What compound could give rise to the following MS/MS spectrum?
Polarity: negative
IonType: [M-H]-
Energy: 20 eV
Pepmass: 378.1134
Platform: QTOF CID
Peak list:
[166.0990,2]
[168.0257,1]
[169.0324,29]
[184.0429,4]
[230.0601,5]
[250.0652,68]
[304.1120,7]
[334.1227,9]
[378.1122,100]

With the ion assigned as [M-H]-, the free molecule has mass 378.1134 + 1.0073 = 379.1207.
Mass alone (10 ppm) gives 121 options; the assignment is C17H21N3O5S, error +1.3 ppm, RDBE 9.
Main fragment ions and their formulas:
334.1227 C16H20N3O3S-, loss of carbon dioxide (CO2)
304.1120 C15H18N3O2S-, loss of C2H2O3
250.0652 C11H12N3O2S-, loss of C6H8O3
230.0601 C8H12N3O3S-, loss of C9H8O2
184.0429 C8H10NO2S-, loss of C9H10N2O3
169.0324 C8H9O2S-, loss of C9H11N3O3
Structure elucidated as CCc1ccc(S(=O)(=O)Nc2ccn(C3CCOCC3)n2)cc1C(=O)O; its formula is C17H21N3O5S.
